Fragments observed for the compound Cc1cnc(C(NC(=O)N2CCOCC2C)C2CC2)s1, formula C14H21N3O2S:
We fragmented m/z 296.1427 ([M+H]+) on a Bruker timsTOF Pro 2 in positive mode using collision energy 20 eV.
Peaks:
|Peak m/z|int|annotation|
|:---|:---|:---|
|102.092|9|C5H12NO+|
|150.038|5|C8H8NS+|
|152.054|100|C8H10NS+|
|195.059|62|C9H11N2OS+|
|296.144|3|C14H22N3O2S+|
Collision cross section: 169.7
